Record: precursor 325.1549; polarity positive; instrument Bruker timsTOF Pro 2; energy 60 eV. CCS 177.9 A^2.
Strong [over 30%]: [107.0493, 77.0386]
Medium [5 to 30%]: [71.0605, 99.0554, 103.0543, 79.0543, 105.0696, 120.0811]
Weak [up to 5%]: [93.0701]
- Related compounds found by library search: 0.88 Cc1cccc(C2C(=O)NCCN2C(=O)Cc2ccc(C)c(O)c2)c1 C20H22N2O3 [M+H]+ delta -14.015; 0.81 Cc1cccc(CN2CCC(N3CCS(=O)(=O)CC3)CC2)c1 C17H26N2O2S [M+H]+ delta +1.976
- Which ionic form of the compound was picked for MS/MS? [M+H]+
- Formulas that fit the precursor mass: C19H20N2O3 (+0.7 ppm), C14H29ClN2S2 (+4.8 ppm), C13H22F2N2O5 (-6.3 ppm), C11H25ClN6OS (-7.0 ppm); 44 CHNOPSFCl formulas within 10 ppm
- So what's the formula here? C19H20N2O3
- Substructure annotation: amide; lactam; phenol; benzene ring; piperazine
- Molecular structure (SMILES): Cc1ccccc1C1C(=O)NCCN1C(=O)Cc1cccc(O)c1
